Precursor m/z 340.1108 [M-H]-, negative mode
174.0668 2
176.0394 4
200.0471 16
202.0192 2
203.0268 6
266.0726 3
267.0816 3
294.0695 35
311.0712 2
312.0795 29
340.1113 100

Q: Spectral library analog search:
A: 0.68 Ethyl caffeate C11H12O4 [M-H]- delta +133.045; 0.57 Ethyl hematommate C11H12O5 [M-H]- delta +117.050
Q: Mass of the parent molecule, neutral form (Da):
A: 341.1176
Q: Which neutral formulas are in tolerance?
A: C18H16FN3O3 (+1.5 ppm), C15H23ClF3NS (-3.2 ppm), C10H20FN5O5S (+3.4 ppm), C21H15N3O2 (+4.8 ppm); 65 CHNOPSFCl formulas within 10 ppm
Q: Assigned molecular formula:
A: C18H16FN3O3
Q: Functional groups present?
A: amide, benzene ring, aryl fluoride
Q: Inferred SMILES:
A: CCOc1c(F)cccc1-c1nc(CC(=O)Nc2ccccc2)no1
Q: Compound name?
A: 2-[5-(2-ethoxy-3-fluorophenyl)-1,2,4-oxadiazol-3-yl]-N-phenylacetamide
Q: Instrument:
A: Bruker timsTOF Pro 2
Q: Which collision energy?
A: 20 eV
Q: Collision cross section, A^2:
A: 180.8
